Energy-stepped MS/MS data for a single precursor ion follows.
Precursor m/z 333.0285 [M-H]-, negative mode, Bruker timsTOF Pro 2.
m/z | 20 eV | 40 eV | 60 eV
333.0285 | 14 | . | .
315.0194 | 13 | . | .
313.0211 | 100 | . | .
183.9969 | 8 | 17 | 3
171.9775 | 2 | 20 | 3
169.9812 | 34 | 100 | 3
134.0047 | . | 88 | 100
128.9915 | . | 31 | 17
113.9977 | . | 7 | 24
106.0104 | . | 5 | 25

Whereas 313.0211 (C13H11ClFN2O2S-) is the most intense fragment under gentle conditions, 134.0047 (C7HFNO-) prevails under harsh ones.
Which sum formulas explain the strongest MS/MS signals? 313.0211 C13H11ClFN2O2S-; 183.9969 C8H4ClFNO-; 169.9812 C7H2ClFNO-; 134.0047 C7HFNO-; 128.9915 C6H3ClF-; 106.0104 C6HFN-. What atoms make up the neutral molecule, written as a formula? C13H13ClF2N2O2S. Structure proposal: CN(C(=O)C(=O)Nc1c(F)cc(Cl)cc1F)C1CCSC1.
